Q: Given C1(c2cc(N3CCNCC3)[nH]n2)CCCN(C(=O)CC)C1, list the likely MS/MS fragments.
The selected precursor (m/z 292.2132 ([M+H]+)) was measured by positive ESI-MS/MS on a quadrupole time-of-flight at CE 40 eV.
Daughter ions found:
M/Z,Int.,Ion
122.072,6,C6H8N3+
124.088,24,C6H10N3+
150.103,8,C8H12N3+
162.103,5,C9H12N3+
164.119,23,C9H14N3+
165.116,8,C8H13N4+
167.130,45,C8H15N4+
176.119,30,C10H14N3+
191.130,6,C10H15N4+
193.146,23,C10H17N4+
205.146,66,C11H17N4+
207.161,32,C11H19N4+
217.146,4,C12H17N4+
219.162,40,C12H19N4+
231.161,3,C13H19N4+
234.172,10,C12H20N5+
236.188,100,C12H22N5+
249.172,5,C13H21N4O+
274.204,21,C15H24N5+
292.215,33,C15H26N5O+
